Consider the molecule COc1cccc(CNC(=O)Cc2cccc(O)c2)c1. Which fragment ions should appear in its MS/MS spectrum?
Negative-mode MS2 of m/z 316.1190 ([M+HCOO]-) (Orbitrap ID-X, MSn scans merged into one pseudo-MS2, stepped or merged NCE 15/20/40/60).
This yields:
# over 30%
107.0502 270.1134
# 5 to 30%
44.9977 65.0396 79.0553 106.0425 148.0405
# up to 5%
41.9984
